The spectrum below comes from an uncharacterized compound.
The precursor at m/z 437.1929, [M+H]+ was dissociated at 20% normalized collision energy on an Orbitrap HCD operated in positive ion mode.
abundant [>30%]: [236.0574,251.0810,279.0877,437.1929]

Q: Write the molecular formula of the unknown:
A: C22H24N6O4
Q: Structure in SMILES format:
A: CCOC(=O)N1CCN(C(=O)c2nnn(-c3ccccc3OC)c2-c2ccccn2)CC1
